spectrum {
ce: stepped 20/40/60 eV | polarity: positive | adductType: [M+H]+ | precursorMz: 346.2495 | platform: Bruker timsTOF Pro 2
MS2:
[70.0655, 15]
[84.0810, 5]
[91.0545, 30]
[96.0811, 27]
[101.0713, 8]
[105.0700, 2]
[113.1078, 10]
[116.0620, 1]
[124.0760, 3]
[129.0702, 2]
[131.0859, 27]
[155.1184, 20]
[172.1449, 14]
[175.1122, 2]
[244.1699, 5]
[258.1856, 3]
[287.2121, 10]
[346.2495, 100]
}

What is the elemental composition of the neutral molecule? C20H31N3O2
Structural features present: amide, tertiary amine, benzene ring, piperidine
Propose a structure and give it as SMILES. CNC(=O)CN1CCC(NC(=O)CC(C)CCc2ccccc2)CC1
